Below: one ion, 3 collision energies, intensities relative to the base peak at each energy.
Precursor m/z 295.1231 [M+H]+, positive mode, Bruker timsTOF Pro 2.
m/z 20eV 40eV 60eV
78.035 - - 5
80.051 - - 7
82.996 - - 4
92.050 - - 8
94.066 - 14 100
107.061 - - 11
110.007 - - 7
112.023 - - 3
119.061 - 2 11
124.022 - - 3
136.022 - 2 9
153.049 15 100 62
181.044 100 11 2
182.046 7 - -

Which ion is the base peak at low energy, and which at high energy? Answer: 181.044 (C8H9N2OS+) and 94.066 (C6H8N+), respectively.
Q: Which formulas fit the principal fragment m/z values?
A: 181.044 C8H9N2OS+; 153.049 C7H9N2S+; 119.061 C7H7N2+; 107.061 C6H7N2+; 94.066 C6H8N+
Q: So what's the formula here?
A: C13H18N4O2S
Q: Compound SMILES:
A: Cc1cc(C)nc(SCC(=O)N2CCCC2C(N)=O)n1
